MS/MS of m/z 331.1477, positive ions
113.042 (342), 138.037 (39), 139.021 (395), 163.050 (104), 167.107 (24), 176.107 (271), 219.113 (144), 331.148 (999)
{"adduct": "[M+H]+", "formula": "C18H22N2O2S", "fragments": "219.113 C12H15N2O2+, 176.107 C11H14NO+, 163.050 C8H7N2O2+, 139.021 C7H7OS+, 138.037 C7H8NS+, 113.042 C6H9S+", "groups": "amide; benzene ring; thiophene", "name": "N'-(3-butoxybenzylidene)-4,5-dimethyl-3-thiophenecarbohydrazide", "smiles": "CCCCOc1cccc(C=NNC(=O)c2csc(C)c2C)c1", "instrument": "Orbitrap ID-X", "collision_energy": "20% (normalized)"}
